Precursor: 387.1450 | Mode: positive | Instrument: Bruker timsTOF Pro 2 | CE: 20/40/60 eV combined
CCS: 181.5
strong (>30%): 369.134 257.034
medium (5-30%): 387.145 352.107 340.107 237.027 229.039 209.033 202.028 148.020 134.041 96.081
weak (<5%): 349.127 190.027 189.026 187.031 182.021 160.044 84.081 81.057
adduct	[M+H]+
candidate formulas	C22H26O2S2 (+0.8 ppm), C16H19N8O2P (+2.2 ppm), C17H18F4N4O2 (+2.9 ppm), C13H26N2O9S (+4.7 ppm), C17H30Cl2FO2P (+8.5 ppm); 129 CHNOPSFCl formulas within 10 ppm
formula	C17H18F4N4O2
neutral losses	H2O (water) to 369.134
smiles	NCC1(O)CCN(C(=O)c2cnn(-c3ccccc3F)c2C(F)(F)F)CC1
